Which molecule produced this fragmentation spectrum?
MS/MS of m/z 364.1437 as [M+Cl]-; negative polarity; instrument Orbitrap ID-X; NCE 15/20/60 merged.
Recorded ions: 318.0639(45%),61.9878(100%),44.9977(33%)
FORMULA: C18H23N3O3
SMILES: O=C(COCc1ccccc1)NC1CC(Cn2ccnc2)CC1O
